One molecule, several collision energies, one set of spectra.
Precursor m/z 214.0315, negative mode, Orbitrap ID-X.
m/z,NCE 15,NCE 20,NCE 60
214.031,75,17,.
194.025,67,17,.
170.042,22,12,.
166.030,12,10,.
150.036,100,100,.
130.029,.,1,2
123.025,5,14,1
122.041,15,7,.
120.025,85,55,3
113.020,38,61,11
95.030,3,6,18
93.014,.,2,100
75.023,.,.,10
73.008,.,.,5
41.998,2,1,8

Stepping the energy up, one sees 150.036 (C8H5FNO-) lose its lead to 93.014 (C6H2F-).
- Fragmented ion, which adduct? [M-H]-
- Fragmentation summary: 194.025 C9H5FNO3-; 170.042 C8H6F2NO-; 166.030 C8H5FNO2-; 150.036 C8H5FNO-; 123.025 C7H4FO-; 122.041 C7H5FN-; 120.025 C7H3FN-; 113.020 C6H3F2-
- State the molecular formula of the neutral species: C9H7F2NO3
- SMILES: OC(=O)CNC(=O)c1ccc(F)cc1F
